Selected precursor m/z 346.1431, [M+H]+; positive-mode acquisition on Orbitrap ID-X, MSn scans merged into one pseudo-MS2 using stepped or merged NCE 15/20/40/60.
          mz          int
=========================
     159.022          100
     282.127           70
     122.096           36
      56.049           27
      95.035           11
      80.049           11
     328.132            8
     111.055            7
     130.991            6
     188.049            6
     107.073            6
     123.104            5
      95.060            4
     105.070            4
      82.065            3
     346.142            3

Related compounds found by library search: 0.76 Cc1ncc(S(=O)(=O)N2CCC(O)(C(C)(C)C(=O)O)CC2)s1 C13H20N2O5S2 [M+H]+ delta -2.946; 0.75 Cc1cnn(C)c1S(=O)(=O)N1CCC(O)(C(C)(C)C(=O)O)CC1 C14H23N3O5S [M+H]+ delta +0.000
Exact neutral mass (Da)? 345.1358
State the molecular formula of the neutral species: C14H23N3O5S
The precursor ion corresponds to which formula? C14H24N3O5S+
Assign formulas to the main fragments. 282.127 C13H20N3O2S+, 159.022 C5H7N2O2S+, 122.096 C8H12N+, 80.049 C5H6N+, 56.049 C3H6N+
Substructures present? carboxylic acid, alcohol, sulfonamide, piperidine, pyrazole
Which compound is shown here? 2-{1-[(1-ethyl-1H-pyrazol-4-yl)sulfonyl]-4-hydroxypiperidin-4-yl}-2-methylpropanoic acid
Annotated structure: N1(S(=O)(=O)c2cnn(CC)c2)CCC(O)(C(C)(C)C(=O)O)CC1
